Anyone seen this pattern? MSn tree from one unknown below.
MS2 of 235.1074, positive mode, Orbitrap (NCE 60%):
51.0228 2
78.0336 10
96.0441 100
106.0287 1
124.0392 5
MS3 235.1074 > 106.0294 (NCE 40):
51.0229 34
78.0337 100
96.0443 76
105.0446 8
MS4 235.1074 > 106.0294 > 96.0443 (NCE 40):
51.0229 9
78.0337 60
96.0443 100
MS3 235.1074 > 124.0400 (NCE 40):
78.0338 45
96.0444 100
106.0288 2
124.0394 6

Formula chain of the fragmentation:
C12H15N2O3+ -(C6H11NO2)-> C6H4NO+
C12H15N2O3+ -(C6H9NO)-> C6H6NO2+
By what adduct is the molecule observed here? [M+H]+
Chemical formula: C12H14N2O3
Annotated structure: O=C(O)C1CCCN(C(=O)c2ccccn2)C1
